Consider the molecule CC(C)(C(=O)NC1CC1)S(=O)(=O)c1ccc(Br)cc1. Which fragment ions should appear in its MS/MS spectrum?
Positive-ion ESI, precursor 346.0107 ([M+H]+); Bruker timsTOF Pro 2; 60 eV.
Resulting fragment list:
- medium (5–30 %): 158.9450, 168.9636, 131.0513, 94.9972 [C5H3S+]
- large (> 30 %): 174.9219 [C5H4BrS+], 202.9167 [C6H4BrOS+], 96.0037 [C5H4S+], 154.9494 [C6H4Br+]
CCS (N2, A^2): 167.4
